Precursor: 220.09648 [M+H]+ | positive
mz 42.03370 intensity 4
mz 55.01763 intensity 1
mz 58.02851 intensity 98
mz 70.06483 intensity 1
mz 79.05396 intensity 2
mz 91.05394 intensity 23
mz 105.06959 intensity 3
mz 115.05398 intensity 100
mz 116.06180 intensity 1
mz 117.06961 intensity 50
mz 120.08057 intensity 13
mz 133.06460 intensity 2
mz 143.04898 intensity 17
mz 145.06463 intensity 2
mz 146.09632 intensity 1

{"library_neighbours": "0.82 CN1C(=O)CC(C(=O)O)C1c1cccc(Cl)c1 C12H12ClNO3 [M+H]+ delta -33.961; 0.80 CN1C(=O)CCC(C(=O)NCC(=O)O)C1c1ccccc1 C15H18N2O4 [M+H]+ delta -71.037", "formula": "C12H13NO3", "diagnostic_ions": "91.05394 = benzyl/tropylium", "smiles": "CN1C(=O)CC(C(=O)O)C1c1ccccc1", "instrument": "Orbitrap ID-X", "collision_energy": "NCE 60"}
